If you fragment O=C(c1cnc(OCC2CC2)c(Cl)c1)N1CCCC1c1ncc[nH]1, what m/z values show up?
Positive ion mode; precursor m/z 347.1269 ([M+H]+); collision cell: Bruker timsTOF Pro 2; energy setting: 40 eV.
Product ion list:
106.053   10 = C6H6N2+, 119.061   5 = C7H7N2+, 121.076   100 = C7H9N2+, 127.990   7 = C5H3ClNO+, 138.103   3 = C7H12N3+, 155.985   88 = C6H3ClNO2+, 175.124   6 = C11H15N2+, 210.032   13 = C10H9ClNO2+, 293.081   5 = C13H14ClN4O2+
